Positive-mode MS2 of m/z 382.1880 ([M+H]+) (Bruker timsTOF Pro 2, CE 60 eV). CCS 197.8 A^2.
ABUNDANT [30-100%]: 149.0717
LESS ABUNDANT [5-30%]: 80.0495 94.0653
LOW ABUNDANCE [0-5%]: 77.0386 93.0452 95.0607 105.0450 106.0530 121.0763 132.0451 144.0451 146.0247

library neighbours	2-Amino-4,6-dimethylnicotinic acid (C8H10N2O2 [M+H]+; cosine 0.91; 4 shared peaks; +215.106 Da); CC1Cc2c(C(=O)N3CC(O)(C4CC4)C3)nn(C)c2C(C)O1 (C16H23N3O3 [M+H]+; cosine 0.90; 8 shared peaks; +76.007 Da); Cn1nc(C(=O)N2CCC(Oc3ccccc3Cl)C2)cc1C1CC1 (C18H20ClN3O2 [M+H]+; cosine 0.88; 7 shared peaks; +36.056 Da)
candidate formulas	C14H28ClF4N3O2 (+0.3 ppm), C17H24FN5O4 (-1.3 ppm), C20H23N5O3 (+1.7 ppm), C15H32ClN5S2 (+5.1 ppm), C17H25ClFN7 (-9.6 ppm); 60 CHNOPSFCl formulas within 10 ppm
formula	C20H23N5O3
precursor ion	C20H24N5O3+
fragments	149.0717 C8H9N2O+; 132.0451 C8H6NO+; 121.0763 C7H9N2+
groups	amide, benzene ring, pyrazole, pyrimidine
smiles	CC1Cc2c(nn(C)c2C(=O)NCc2nc3ccccc3c(=O)n2C)C(C)O1
